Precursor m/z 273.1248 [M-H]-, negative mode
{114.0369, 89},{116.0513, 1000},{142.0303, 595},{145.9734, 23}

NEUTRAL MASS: 274.1317
CANDIDATE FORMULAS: C15H18N2O3 (+1.2 ppm), C11H22F3O2P (+4.1 ppm), C10H19ClN6O (+4.3 ppm), C14H23ClO3 (-5.5 ppm), C13H15FN6 (-7.8 ppm); 18 CHNOPSFCl formulas within 10 ppm
FORMULA: C15H18N2O3
PRECURSOR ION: C15H17N2O3-
FRAGMENTS: 142.0303 C9H4NO-; 116.0513 C8H6N-; 114.0369 C8H4N-
SMILES: COC1CC(CO)N(C(=O)Cc2ccc(C#N)cc2)C1
INSTRUMENT: Bruker timsTOF Pro 2
COLLISION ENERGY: 40 eV
CCS: 177.4
